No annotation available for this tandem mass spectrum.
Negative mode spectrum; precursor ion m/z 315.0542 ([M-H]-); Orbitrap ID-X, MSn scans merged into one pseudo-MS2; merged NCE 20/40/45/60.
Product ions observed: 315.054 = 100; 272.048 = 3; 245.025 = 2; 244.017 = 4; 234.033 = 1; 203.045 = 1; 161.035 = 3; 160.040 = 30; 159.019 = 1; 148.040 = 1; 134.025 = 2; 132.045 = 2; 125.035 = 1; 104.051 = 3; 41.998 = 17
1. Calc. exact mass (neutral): 316.0615
2. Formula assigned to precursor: C16H12ClN2O3-
3. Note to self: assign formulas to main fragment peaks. 272.048 C15H11ClNO2-; 244.017 C13H7ClNO2-; 161.035 C8H5N2O2-; 160.040 C9H6NO2-; 41.998 CNO-
4. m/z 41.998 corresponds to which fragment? CNO-
5. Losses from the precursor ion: CHNO (isocyanic acid) to 272.048
6. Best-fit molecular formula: C16H13ClN2O3
7. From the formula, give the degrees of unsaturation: 11
8. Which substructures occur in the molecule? amide; lactam; benzene ring; aryl chloride
9. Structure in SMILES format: O=C(Nc1ccc2c(c1)C(=O)NCCO2)c1cccc(Cl)c1
